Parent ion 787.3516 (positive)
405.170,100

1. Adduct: [2M+Na]+
2. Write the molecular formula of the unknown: C21H23FN4O2
3. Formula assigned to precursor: C42H46F2N8NaO4+
4. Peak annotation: 405.170 C21H23FN4NaO2+
5. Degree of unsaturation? 12
6. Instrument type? Bruker timsTOF Pro 2
7. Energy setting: 60 eV
8. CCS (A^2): 269.9
